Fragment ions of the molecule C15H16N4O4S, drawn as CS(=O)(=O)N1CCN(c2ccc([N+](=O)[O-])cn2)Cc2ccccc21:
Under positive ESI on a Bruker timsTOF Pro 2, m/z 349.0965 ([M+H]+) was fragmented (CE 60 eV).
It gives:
m/z  интенсивность  отнесение
91.0548  4  C7H7+
106.0533  3  C6H6N2+
117.0578  7  C8H7N+
118.0571  21
120.0688  6  C7H8N2+
120.0816  3  C8H10N+
130.0662  100  C9H8N+
164.0454  3  C7H6N3O2+
209.0958  6
